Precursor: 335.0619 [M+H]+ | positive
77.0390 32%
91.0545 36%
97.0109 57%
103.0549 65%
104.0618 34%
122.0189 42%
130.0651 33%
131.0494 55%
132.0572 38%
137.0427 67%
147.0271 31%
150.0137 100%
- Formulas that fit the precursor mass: C11H12F2N4O4S (-0.3 ppm), C9H15FO12 (-0.4 ppm), C16H15ClN2O2S (+1.0 ppm), C12H21Cl2FO3S (-7.9 ppm); 107 CHNOPSFCl formulas within 10 ppm
- Assigned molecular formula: C16H15ClN2O2S
- Is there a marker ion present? 77.0390 = phenyl
- Structure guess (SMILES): Cc1ccc(C2CC2C(=O)Nc2ccc(Cl)c(C(N)=O)c2)s1
- Any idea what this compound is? 2-chloro-5-[2-(5-methylthiophen-2-yl)cyclopropaneamido]benzamide
- Instrument: Bruker timsTOF Pro 2
- Which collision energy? 60 eV
- CCS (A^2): 178.0
